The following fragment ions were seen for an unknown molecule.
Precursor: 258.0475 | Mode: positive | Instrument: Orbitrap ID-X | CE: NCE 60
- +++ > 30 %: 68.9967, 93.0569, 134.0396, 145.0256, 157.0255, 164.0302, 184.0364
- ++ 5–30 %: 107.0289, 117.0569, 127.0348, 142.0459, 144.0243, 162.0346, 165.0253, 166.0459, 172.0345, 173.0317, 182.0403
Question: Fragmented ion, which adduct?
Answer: [M+H]+
Question: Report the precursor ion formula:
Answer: C10H7F3N3O2+
Question: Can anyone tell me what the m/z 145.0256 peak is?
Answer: C7H4F3+
Question: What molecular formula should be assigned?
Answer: C10H6F3N3O2
Question: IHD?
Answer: 8
Question: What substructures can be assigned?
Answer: carboxylic acid; benzene ring; trifluoromethyl
Question: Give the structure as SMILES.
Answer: O=C(O)c1cn(-c2cccc(C(F)(F)F)c2)nn1
